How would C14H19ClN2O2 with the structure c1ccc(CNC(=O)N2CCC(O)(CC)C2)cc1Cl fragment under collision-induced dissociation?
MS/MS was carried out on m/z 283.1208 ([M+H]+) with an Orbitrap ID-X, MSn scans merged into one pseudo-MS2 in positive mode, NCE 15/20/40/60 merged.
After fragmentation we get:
56.049 ... 6.1%
68.049 ... 33.3%
69.057 ... 25.7%
69.070 ... 14.3%
98.096 ... 100.0%
125.015 ... 13.9%
265.110 ... 26.1%
283.121 ... 13.2%
